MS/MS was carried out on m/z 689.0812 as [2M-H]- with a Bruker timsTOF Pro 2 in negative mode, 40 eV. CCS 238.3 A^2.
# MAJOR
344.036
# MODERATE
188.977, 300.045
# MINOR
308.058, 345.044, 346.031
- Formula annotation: C14H16ClNO5S
